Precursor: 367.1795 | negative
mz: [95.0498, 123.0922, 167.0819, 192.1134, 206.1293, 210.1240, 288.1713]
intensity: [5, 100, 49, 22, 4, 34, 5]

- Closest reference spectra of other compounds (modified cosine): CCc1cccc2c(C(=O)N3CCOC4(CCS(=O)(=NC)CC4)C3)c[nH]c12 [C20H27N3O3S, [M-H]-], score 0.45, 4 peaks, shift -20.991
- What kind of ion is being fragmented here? [M-H]-
- Give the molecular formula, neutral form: C17H28N4O3S
- Any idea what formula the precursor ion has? C17H27N4O3S-
- Major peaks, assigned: 210.1240 C10H16N3O2-, 192.1134 C10H14N3O-, 123.0922 C7H11N2-
- Which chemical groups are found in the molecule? amide, morpholine, imidazole
- What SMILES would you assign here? CN=S1(=O)CCC2(CC1)CN(C(=O)c1nc[nH]c1C(C)(C)C)CCO2
- Instrument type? Orbitrap ID-X
- Which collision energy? NCE 45%
